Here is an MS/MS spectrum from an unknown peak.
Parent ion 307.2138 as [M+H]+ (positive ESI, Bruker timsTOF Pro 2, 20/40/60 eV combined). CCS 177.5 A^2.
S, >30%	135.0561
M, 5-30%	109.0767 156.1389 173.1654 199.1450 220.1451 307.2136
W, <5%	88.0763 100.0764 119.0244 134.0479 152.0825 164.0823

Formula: C16H26N4O2
Smiles: O=C(NCC(C(C)C)N1CCOCC1)Nc1ccnc(C)c1
Name: 1-[3-methyl-2-(morpholin-4-yl)butyl]-3-(2-methylpyridin-4-yl)urea
